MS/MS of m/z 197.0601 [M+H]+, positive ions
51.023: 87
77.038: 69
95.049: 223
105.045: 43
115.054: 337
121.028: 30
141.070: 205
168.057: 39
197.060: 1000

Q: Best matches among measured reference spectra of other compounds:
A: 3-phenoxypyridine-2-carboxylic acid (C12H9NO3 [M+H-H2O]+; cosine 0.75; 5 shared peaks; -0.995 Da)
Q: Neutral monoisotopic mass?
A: 196.0524
Q: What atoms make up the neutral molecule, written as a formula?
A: C13H8O2
Q: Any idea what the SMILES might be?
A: O=c1c2ccccc2oc2ccccc12
Q: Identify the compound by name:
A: Xanthone
Q: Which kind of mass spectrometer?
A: Orbitrap ID-X
Q: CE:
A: merged NCE 20/60/75
